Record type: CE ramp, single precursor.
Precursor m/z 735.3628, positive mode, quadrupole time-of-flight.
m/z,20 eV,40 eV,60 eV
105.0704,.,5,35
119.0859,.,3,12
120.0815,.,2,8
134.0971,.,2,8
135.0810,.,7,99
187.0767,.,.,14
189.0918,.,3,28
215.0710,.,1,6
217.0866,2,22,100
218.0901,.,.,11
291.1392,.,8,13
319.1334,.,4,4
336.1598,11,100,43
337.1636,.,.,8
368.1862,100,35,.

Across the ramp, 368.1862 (C22H26NO4+) is the base peak at the low end and 217.0866 (C13H13O3+) at the high end.
{"adduct": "[2M+H]+", "fragments": "368.1862 C22H26NO4+, 336.1598 C21H22NO3+, 291.1392 C20H19O2+, 217.0866 C13H13O3+, 189.0918 C12H13O2+, 187.0767 C12H11O2+, 135.0810 C9H11O+, 119.0859 C9H11+", "formula": "C22H25NO4", "smiles": "COCc1ccc(CNC(=O)C2CC23CCOc2ccc(OC)cc23)cc1"}
